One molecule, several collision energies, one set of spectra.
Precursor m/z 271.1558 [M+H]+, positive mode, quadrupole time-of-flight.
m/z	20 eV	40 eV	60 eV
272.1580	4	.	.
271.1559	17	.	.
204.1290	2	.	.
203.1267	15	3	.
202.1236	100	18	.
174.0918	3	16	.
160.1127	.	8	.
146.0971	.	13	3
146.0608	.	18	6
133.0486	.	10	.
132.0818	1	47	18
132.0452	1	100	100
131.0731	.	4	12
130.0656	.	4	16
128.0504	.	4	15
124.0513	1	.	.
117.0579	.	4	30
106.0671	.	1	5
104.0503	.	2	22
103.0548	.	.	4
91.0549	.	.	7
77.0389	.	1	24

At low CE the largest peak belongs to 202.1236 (C13H16NO+); by high CE, 132.0452 (C8H6NO+) is largest.
Q: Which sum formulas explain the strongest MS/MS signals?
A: 202.1236 C13H16NO+; 174.0918 C11H12NO+; 146.0971 C10H12N+; 146.0608 C9H8NO+; 132.0818 C9H10N+; 132.0452 C8H6NO+; 131.0731 C9H9N+; 130.0656 C9H8N+
Q: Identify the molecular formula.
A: C15H18N4O
Q: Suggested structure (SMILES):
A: c1ncn(CCC(=O)N2CC(C)Cc3ccccc32)n1
